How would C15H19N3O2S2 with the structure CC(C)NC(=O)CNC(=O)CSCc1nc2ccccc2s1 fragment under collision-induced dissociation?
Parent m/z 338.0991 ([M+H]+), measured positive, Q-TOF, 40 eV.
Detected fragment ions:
tall, 30-100%:
148.022 [C8H6NS+], 179.994 [C8H6NS2+], 194.010 [C9H8NS2+]
medium, 5-30%:
102.001 [C3H4NOS+], 136.022 [C7H6NS+], 149.030 [C8H7NS+]
short, 0-5%:
117.103 [C5H13N2O+], 222.005 [C10H8NOS2+]
